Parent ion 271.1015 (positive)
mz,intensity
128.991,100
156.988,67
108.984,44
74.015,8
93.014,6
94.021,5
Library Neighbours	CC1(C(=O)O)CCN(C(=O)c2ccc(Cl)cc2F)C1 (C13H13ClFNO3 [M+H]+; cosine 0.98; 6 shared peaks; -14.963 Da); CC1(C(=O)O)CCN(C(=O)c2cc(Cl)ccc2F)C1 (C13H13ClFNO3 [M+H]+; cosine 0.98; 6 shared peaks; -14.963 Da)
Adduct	[M+H]+
Formula	C13H16ClFN2O
Precursor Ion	C13H17ClFN2O+
Fragments	128.991 C6H3ClF+; 108.984 C6H2Cl+; 74.015 C6H2+
Groups	amide, secondary amine, benzene ring, piperazine, aryl fluoride, aryl chloride
Smiles	c1(F)cccc(Cl)c1C(=O)N1CC(C)NC(C)C1
Instrument	Bruker timsTOF Pro 2
Collision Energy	60 eV
Ccs	161.5
